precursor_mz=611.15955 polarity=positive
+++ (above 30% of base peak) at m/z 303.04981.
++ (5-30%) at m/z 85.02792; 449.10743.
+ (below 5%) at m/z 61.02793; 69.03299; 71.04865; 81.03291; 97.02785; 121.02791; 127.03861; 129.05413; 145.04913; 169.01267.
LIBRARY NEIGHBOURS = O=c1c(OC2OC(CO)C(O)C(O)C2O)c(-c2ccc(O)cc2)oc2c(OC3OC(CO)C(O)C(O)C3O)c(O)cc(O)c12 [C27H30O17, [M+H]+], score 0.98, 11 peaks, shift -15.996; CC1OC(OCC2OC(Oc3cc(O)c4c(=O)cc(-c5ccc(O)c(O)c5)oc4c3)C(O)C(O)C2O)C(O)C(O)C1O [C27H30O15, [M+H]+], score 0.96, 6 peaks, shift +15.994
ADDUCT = [M+H]+
FORMULA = C27H30O16
FRAGMENTS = 449.10743 C21H21O11+; 303.04981 C15H11O7+; 85.02792 C4H5O2+
CLASS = Flavonoids
NP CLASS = Shikimates and Phenylpropanoids > Flavonoids > Flavonols
SMILES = CC1OC(Oc2cc(O)c3c(=O)c(OC4OC(CO)C(O)C(O)C4O)c(-c4ccc(O)cc4)oc3c2O)C(O)C(O)C1O
NAME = Sinocrassoside C1
REPORTED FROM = Sinocrassula indica, Sedum sarmentosum
INSTRUMENT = Orbitrap ID-X
COLLISION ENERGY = merged NCE 15/20/60
